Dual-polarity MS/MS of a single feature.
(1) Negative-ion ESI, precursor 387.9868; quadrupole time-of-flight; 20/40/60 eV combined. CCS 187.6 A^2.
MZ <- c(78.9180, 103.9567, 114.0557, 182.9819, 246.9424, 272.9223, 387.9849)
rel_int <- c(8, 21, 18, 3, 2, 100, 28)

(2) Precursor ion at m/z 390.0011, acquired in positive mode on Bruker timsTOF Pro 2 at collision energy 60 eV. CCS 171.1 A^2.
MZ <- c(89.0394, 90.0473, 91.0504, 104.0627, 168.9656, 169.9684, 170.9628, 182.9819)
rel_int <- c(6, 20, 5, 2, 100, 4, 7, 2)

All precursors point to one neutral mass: 388.9941 from 387.9868 as [M-H]-, 388.9938 from 390.0011 as [M+H]+.
1. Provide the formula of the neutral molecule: C14H16BrNO5S
2. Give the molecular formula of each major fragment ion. from the [M+H]+ precursor, 168.9656 C7H6Br+; 90.0473 C7H6+; 89.0394 C7H5+
3. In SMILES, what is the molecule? O=C(O)C1CCN(C(=O)CS(=O)(=O)Cc2ccc(Br)cc2)C1
